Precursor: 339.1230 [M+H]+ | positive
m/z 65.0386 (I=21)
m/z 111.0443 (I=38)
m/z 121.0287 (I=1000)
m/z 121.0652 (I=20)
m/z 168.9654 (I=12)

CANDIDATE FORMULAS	C11H20F2N6S2 (-0.5 ppm), C20H18O5 (+0.9 ppm), C8H18F4N6O2S (+2.7 ppm), C8H21F3N6OS2 (-3.9 ppm); 36 CHNOPSFCl formulas within 5 ppm
FORMULA	C20H18O5
PRECURSOR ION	C20H19O5+
FRAGMENTS	121.0287 C7H5O2+, 111.0443 C6H7O2+
GROUPS	ester, benzene ring
SMILES	Cc1cc(=O)oc2cc(OC(=O)c3ccc(OC(C)C)cc3)ccc12
INSTRUMENT	Orbitrap ID-X
COLLISION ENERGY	NCE 60%
